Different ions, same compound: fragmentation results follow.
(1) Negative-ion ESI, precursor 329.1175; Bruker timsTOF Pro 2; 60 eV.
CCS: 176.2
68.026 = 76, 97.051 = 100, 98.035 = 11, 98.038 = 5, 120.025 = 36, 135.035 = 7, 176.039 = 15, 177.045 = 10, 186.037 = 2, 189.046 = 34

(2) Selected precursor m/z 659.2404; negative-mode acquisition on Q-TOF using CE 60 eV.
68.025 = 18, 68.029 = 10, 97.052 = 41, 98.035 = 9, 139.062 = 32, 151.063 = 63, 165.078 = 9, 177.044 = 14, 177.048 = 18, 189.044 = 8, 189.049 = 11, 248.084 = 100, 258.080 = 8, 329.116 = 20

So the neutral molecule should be 330.1248 from 329.1175 as [M-H]-; 330.1238 from 659.2404 as [2M-H]-.
What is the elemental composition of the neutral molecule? C15H15FN6O2
MS2 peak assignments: from the [M-H]- precursor, 177.045 C12H5N2-, 135.035 C7H4FN2-, 97.051 C3H5N4-, 68.026 C2H2N3-
Structure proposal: c1(-c2ccc(F)cc2)noc(CCCC(=O)NCc2c[nH]nn2)n1
